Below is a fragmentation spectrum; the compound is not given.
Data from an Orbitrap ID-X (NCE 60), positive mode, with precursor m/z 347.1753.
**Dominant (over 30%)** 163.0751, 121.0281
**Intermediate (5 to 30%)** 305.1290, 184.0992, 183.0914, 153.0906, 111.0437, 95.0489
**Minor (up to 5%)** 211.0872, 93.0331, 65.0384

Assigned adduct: [M+H]+. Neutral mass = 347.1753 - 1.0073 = 346.1680 Da.
Even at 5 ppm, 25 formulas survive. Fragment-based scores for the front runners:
C22H22N2O2 -0.3 ppm, 100%
C12H20F2N8O2 +0.9 ppm, 94%
C19H23FN2O3 -3.6 ppm, 100%
Tied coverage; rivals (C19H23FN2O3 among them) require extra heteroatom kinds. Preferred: C22H22N2O2, -0.3 ppm, RDBE 13.
With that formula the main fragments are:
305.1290 C19H17N2O2+, loss of propene (C3H6)
211.0872 C13H11N2O+, loss of C9H12O
184.0992 C12H12N2+, loss of C10H11O2
183.0914 C12H11N2+, loss of C10H12O2
163.0751 C10H11O2+, loss of C12H12N2
121.0281 C7H5O2+, loss of C15H18N2
95.0489 C6H7O+, loss of C16H16N2O
93.0331 C6H5O+, loss of C16H18N2O
65.0384 C5H5+, loss of C17H18N2O2
The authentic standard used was 3-propoxy-N-[4-(pyridin-4-ylmethyl)phenyl]benzamide, C22H22N2O2, SMILES CCCOc1cccc(C(=O)Nc2ccc(Cc3ccncc3)cc2)c1.
A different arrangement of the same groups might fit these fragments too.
